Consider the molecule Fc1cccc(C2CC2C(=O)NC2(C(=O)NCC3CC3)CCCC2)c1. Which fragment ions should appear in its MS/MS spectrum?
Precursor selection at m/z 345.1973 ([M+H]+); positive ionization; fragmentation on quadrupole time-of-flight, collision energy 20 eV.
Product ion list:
big peaks (30-100%): [84.0807 [C5H10N+]; 246.1291 [C15H17FNO+]; 274.1240 [C16H17FNO2+]]
mid-size peaks (5-30%): [163.0558 [C10H8FO+]]
small peaks (0-5%): [72.0808 [C4H10N+]]
Ion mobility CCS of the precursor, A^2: 191.1
